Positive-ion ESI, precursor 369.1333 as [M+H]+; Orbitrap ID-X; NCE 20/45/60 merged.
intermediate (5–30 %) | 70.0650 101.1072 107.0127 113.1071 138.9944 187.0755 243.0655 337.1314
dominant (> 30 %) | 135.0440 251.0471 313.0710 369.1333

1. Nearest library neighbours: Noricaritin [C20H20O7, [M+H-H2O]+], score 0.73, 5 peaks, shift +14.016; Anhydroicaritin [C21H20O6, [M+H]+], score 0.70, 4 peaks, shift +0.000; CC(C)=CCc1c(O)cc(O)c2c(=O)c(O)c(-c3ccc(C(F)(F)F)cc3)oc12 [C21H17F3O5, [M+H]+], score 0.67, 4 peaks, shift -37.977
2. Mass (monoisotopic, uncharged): 368.1260
3. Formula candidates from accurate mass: C21H20O6 (+0.1 ppm), C22H24OS2 (-2.3 ppm), C22H21FO2S (+3.8 ppm), C11H21FN6O5S (-4.9 ppm); 57 CHNOPSFCl formulas within 5 ppm
4. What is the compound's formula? C21H20O6
5. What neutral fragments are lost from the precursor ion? C4H8 (butene) to 313.0710
6. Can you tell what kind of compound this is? Phenylpropanoids and polyketides > Flavonoids > Flavones
7. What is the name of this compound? Icaritin
8. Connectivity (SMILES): COc1ccc(-c2oc3c(CC=C(C)C)c(O)cc(O)c3c(=O)c2O)cc1
